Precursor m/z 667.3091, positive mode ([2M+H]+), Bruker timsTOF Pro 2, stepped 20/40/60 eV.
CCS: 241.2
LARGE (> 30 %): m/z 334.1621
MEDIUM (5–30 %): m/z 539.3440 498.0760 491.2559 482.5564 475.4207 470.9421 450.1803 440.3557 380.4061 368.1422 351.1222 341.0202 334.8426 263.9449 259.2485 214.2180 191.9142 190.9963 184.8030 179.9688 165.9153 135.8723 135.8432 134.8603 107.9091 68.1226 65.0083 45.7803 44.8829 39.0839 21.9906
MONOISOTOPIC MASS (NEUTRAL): 333.1511. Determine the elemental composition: C17H23N3O2S. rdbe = 8. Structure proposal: Cc1cccc2c1CC(C)(C)N(S(=O)(=O)c1cn(C)c(C)n1)C2.
